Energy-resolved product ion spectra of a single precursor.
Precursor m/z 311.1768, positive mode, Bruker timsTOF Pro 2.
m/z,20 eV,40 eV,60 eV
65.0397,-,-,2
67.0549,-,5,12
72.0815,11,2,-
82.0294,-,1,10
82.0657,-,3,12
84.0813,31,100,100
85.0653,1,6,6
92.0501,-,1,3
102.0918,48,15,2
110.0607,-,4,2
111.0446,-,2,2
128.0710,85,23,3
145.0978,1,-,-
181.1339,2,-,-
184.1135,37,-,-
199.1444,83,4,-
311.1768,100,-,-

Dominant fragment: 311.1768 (C16H24FN2O3+) at low energy, 84.0813 (C5H10N+) at high energy.
1. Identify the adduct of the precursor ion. [M+H]+
2. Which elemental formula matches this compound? C16H23FN2O3
3. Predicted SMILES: CCC(CNC(=O)N1CCCC(O)C1)Oc1ccccc1F
